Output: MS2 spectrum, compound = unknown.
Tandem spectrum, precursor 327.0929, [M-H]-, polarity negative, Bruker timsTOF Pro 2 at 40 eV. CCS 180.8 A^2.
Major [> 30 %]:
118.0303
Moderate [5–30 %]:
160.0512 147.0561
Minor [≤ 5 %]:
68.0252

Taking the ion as [M-H]-, the neutral mass is 327.0929 + 1.0073 = 328.1002 Da.
formula_candidates=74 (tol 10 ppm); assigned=C16H16N4O2S; error=+2.4 ppm; rdbe=11
Given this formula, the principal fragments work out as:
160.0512 C8H6N3O-, loss of C8H9NOS
118.0303 C7H4NO-, loss of C9H11N3OS
Cleavage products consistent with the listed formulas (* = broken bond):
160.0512 *Oc1ccccc1-c1nnc[nH]1
Match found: C16H16N4O2S / CC(NC(=O)COc1ccccc1-c1nnc[nH]1)c1cccs1
